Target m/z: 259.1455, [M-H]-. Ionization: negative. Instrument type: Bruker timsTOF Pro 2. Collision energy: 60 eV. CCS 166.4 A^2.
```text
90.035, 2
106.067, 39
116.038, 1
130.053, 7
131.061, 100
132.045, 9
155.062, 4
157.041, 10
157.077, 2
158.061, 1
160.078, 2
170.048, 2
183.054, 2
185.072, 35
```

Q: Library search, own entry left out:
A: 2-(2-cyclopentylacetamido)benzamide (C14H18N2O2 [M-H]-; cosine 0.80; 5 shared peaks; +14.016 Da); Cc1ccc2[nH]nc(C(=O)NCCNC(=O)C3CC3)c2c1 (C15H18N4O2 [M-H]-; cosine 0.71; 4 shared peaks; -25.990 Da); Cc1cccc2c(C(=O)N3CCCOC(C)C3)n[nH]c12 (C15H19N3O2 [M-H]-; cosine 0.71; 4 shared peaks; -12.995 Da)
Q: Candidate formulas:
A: C15H20N2O2 (+1.1 ppm), C10H21ClN6 (+4.4 ppm), C14H25ClO2 (-5.9 ppm); 8 CHNOPSFCl formulas within 10 ppm
Q: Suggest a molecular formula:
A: C15H20N2O2
Q: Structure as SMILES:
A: c1(C)cccc(NC(=O)C2CC(C)(C)C2)c1C(N)=O
Q: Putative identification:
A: 2-(3,3-dimethylcyclobutaneamido)-6-methylbenzamide
